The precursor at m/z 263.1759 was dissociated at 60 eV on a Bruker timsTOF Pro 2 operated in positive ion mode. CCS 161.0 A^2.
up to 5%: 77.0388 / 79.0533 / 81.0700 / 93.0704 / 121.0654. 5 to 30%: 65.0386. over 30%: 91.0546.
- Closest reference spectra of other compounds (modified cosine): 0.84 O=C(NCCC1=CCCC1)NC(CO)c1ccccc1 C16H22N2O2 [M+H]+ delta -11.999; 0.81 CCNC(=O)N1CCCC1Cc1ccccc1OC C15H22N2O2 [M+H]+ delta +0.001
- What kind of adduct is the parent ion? [M+H]+
- Candidate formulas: C8H22N8S (-0.7 ppm), C15H22N2O2 (+1.9 ppm), C14H27ClO2 (-5.1 ppm), C10H23ClN6 (+5.2 ppm); 7 CHNOPSFCl formulas within 10 ppm
- Molecular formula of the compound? C15H22N2O2
- Peaks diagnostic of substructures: 77.0388 = phenyl
- Moieties: amide; methoxy; primary amine; benzene ring
- Proposed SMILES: COc1ccccc1C1(CNC(=O)CN)CCCC1
